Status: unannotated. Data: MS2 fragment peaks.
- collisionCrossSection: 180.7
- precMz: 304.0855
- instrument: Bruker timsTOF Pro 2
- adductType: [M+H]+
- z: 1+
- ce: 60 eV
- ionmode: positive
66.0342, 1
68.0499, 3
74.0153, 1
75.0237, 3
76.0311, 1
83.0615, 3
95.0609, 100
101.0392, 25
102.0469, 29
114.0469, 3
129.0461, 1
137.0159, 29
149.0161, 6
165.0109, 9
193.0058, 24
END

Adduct [M+H]+ -> M = 304.0855 - 1.0073 = 303.0782 Da
Mass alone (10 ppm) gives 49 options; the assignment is C15H14ClN3O2, error +2.5 ppm, RDBE 10.
Fragment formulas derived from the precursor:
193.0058 C10H6ClO2+, loss of C5H9N3
165.0109 C9H6ClO+, loss of C6H9N3O
149.0161 C9H6Cl+, loss of C6H9N3O2
137.0159 C8H6Cl+, loss of C7H9N3O2
102.0469 C8H6+, loss of C7H9ClN3O2
101.0392 C8H5+, loss of C7H10ClN3O2
95.0609 C5H7N2+, loss of C10H8ClNO2
What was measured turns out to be Cc1c(C(=O)NCc2cnn(C)c2)oc2ccc(Cl)cc12, i.e. C15H14ClN3O2.
